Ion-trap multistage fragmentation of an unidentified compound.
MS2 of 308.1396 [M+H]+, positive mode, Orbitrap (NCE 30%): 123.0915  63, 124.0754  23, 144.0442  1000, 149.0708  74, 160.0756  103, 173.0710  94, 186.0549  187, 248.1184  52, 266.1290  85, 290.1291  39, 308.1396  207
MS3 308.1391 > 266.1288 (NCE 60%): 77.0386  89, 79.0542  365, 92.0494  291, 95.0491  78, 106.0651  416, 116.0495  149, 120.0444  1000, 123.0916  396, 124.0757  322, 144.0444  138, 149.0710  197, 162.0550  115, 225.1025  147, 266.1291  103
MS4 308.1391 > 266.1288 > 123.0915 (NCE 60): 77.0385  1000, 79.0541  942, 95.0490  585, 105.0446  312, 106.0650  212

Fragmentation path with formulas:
C18H18N3O2+ -(C2H2O)-> C16H16N3O+ -(C9H5NO)-> C7H11N2+
From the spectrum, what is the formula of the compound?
C18H17N3O2
Proposed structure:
Cc1cc(C)nc(NC(=O)c2c(-c3ccccc3)noc2C)c1
Compound:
N-(4,6-dimethylpyridin-2-yl)-5-methyl-3-phenyl-1,2-oxazole-4-carboxamide
